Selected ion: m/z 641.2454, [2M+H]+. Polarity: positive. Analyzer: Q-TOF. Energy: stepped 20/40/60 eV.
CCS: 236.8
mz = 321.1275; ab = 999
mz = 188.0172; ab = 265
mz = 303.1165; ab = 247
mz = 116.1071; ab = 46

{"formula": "C16H20N2O3S", "precursor_ion": "C32H41N4O6S2+", "smiles": "CN(CC(C)(CO)CO)C(=O)c1ccc(-c2cccnc2)s1", "name": "N-[3-hydroxy-2-(hydroxymethyl)-2-methylpropyl]-N-methyl-5-(pyridin-3-yl)thiophene-2-carboxamide"}
